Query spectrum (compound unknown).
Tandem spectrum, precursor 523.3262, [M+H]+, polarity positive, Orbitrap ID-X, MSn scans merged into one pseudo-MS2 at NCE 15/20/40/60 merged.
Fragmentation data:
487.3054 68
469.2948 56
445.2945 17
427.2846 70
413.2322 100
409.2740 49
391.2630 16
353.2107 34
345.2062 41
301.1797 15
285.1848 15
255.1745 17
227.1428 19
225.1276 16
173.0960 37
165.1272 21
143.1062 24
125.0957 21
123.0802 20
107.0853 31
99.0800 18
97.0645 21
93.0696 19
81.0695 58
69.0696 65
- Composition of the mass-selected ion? C29H47O8+
- Candidate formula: C29H46O8
- Hydrogen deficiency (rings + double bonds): 7
- Does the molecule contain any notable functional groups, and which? ester; ketone; alcohol; steroid-type tetracycle
- What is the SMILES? CC(=O)OC1CC2C(=O)C=C3C(CCC4(C)C(C(C)(O)C(O)CCC(C)(C)O)CCC34O)C2(C)CC1O
- State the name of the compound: 3-O-Acetyl-20-hydroxyecdysone
